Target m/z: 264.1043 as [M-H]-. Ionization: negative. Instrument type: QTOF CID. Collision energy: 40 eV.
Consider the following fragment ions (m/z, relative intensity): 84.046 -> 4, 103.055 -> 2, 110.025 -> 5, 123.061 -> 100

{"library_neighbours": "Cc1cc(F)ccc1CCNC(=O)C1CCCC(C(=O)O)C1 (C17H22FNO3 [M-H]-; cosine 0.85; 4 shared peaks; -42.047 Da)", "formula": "C14H16FNO3", "fragments": "123.061 C8H8F-, 110.025 C5H4NO2-, 84.046 C4H6NO-", "groups": "carboxylic acid; amide; benzene ring; aryl fluoride", "smiles": "Cc1cc(F)ccc1CCNC(=O)C1CC1C(=O)O"}
